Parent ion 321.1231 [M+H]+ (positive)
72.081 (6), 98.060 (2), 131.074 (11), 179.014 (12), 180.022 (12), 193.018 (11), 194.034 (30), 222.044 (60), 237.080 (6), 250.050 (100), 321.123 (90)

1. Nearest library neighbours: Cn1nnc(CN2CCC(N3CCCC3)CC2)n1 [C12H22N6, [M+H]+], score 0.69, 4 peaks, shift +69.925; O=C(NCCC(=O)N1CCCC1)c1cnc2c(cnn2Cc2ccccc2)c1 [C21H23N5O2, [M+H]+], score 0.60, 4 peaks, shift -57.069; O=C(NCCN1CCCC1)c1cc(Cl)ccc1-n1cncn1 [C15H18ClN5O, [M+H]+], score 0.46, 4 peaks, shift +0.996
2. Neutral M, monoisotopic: 320.1152
3. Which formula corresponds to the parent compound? C14H17ClN6O
4. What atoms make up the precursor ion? C14H18ClN6O+
5. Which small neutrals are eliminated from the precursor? C4H9N (pyrrolidine) to 250.050
6. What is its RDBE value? 9
7. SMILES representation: Cn1nnc(CNc2ccc(Cl)cc2C(=O)N2CCCC2)n1
8. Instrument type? Bruker timsTOF Pro 2
9. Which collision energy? 20 eV
10. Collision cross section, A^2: 172.7
